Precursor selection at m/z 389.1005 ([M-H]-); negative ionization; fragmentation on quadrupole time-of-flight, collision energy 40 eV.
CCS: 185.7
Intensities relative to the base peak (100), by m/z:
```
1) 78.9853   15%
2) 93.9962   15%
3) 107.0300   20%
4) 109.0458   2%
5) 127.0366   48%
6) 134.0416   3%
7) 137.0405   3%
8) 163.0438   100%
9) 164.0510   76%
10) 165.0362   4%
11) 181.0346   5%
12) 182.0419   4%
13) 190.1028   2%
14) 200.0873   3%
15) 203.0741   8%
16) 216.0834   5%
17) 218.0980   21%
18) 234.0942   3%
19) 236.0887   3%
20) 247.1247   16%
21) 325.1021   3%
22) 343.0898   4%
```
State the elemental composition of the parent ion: C16H19F2N2O5S-
Which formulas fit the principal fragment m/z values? 247.1247 C14H16FN2O-; 127.0366 C7H5F2-; 107.0300 C7H4F-
m/z 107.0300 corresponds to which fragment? C7H4F-
Best-fit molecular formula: C16H20F2N2O5S
Sum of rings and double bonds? 7
Which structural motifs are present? carboxylic acid; amide; sulfonamide; benzene ring; piperidine; aryl fluoride
Molecular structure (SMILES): Cc1cc(C(=O)N(CC(=O)O)C2CCN(S(C)(=O)=O)CC2)c(F)cc1F
